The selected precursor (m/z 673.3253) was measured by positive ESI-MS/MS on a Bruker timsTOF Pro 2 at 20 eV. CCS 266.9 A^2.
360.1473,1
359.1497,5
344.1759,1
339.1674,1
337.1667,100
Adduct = [2M+H]+
Formula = C19H20N4O2
Precursor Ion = C38H41N8O4+
Fragments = 337.1667 C19H21N4O2+
